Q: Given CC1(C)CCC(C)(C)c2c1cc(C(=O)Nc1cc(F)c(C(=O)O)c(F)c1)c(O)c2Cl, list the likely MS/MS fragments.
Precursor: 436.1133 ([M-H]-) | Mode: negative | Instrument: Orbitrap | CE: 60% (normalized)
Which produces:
+ 0-5%:
201.1281, 262.0996, 326.0986, 342.0689, 352.1094, 356.0841, 362.0748, 376.0905, 392.1218
++ 5-30%:
88.0192, 108.0254, 172.0215, 354.1050
+++ 30-100%:
128.0316, 372.1157
